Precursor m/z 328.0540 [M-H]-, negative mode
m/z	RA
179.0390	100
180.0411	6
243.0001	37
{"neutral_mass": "329.0601", "formula": "C13H16ClN3O3S", "smiles": "CC(C)NC(=O)CS(=O)(=O)Cc1cn2cc(Cl)ccc2n1", "name": "2-({6-chloroimidazo[1,2-a]pyridin-2-yl}methanesulfonyl)-N-(propan-2-yl)acetamide", "instrument": "Bruker timsTOF Pro 2", "collision_energy": "20 eV", "ccs": "173.6"}
